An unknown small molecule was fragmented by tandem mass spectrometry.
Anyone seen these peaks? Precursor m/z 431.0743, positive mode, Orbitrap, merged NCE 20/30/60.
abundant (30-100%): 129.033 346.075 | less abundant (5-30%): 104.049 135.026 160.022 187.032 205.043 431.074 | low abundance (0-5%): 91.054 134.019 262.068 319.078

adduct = [M+H]+
neutral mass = 430.0671
formula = C21H14N6OS2
rdbe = 18
smiles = O=c1c(N=Nc2nccs2)c(-c2ccccc2)[nH]n1-c1nc(-c2ccccc2)cs1
name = BTSA1
